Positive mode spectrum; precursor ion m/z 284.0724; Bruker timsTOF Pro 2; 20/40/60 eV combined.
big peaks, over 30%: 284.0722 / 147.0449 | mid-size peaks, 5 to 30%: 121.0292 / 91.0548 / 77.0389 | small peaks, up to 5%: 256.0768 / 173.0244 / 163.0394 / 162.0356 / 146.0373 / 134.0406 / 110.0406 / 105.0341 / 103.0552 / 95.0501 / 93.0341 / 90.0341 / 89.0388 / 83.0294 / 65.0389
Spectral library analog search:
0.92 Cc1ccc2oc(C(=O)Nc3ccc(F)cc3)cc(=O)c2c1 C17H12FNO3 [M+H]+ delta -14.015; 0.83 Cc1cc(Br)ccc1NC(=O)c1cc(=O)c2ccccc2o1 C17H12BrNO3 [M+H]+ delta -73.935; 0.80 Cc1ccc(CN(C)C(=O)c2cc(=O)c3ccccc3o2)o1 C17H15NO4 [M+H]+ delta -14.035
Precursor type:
[M+H]+
Neutral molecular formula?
C16H10FNO3
Substructure-indicative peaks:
77.0389 = phenyl
Enter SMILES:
O=C(Nc1ccccc1F)c1cc(=O)c2ccccc2o1
